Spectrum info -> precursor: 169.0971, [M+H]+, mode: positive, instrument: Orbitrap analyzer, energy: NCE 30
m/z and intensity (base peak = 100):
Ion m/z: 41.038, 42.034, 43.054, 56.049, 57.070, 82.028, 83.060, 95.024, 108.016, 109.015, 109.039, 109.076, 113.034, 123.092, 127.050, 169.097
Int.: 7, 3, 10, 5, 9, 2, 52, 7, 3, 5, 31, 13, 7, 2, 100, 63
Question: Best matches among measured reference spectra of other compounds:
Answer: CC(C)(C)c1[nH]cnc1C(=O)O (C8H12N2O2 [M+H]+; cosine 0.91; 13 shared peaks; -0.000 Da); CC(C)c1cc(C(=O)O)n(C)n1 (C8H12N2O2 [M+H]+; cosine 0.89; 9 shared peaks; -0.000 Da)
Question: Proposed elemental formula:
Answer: C8H12N2O2
Question: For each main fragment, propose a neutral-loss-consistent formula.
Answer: 127.050 C5H7N2O2+; 109.076 C6H9N2+; 109.039 C5H5N2O+; 83.060 C4H7N2+; 43.054 C3H7+
Question: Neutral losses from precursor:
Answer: C3H6 (propene) to 127.050
Question: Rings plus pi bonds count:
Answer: 4
Question: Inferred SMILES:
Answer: CC(C)c1nn(C)cc1C(=O)O
